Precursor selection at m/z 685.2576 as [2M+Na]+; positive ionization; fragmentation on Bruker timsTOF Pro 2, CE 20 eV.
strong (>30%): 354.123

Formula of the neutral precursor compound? C17H18FN3O3
Can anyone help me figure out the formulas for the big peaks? 354.123 C17H18FN3NaO3+
